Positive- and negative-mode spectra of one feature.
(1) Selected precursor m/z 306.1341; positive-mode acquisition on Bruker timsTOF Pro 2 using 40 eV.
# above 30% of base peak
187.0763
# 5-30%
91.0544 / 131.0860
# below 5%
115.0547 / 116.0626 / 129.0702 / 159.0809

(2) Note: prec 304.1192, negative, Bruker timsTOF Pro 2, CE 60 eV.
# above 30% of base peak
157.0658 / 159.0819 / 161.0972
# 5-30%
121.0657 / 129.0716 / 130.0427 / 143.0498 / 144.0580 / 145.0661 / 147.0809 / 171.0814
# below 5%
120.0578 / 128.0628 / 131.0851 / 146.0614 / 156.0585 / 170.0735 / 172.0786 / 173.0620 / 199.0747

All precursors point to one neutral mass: 305.1268 from 306.1341 as [M+H]+; 305.1265 from 304.1192 as [M-H]-.
Molecular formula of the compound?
C16H19NO5
Q: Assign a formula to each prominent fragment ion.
from the [M-H]- precursor, 161.0972 C11H13O-; 159.0819 C11H11O-; 157.0658 C11H9O-; 144.0580 C10H8O-; 143.0498 C10H7O-
Canonical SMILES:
Cc1ccc(C)c2c(C)c(C(=O)NC(C(=O)O)C(C)O)oc12
